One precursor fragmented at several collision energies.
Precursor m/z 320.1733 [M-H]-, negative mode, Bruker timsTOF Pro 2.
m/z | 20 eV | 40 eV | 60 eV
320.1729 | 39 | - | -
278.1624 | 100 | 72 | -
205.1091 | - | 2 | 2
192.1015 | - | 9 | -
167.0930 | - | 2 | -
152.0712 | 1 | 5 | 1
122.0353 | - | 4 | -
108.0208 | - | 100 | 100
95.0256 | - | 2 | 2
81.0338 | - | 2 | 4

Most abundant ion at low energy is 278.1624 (C13H20N5O2-); at high energy it is 108.0208 (C4H2N3O-).
FRAGMENTS	278.1624 C13H20N5O2-, 108.0208 C4H2N3O-
FORMULA	C15H23N5O3
NAME	1-acetyl-N-{1-[(dimethylcarbamoyl)methyl]-1H-pyrazol-4-yl}piperidine-2-carboxamide
SMILES	CC(=O)N1CCCCC1C(=O)Nc1cnn(CC(=O)N(C)C)c1
